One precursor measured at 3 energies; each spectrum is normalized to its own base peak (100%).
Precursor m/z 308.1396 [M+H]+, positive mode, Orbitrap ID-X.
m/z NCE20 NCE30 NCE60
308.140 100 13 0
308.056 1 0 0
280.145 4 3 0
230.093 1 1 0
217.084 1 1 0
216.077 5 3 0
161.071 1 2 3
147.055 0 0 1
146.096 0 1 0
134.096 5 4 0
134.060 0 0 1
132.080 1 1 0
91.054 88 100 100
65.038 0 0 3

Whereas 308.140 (C18H18N3O2+) is the most intense fragment under gentle conditions, 91.054 (C7H7+) prevails under harsh ones.
Q: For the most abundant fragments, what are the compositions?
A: 91.054 C7H7+
Q: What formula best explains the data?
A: C18H17N3O2
Q: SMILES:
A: O=C1CN(c2nc3ccccc3o2)CCN1Cc1ccccc1
